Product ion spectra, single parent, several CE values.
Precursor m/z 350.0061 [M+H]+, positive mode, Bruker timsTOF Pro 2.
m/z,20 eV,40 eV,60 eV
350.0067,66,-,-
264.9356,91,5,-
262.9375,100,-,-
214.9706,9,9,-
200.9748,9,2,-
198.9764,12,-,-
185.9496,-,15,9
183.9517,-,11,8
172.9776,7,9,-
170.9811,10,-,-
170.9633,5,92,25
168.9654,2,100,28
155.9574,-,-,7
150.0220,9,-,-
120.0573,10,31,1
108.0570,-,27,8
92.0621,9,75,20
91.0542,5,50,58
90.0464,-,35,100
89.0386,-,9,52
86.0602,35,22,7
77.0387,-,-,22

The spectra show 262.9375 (C8H8BrO3S+) as the strongest signal at low energy, with 90.0464 (C7H6+) taking its place at high energy.
Interpreted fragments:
262.9375 C8H8BrO3S+; 198.9764 C8H8BrO+; 183.9517 C7H5BrO+; 168.9654 C7H6Br+; 120.0573 C8H8O+; 92.0621 C7H8+; 91.0542 C7H7+; 90.0464 C7H6+
Neutral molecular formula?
C12H16BrNO4S
Candidate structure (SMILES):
COc1cc(C)c(Br)cc1S(=O)(=O)N1CCOCC1
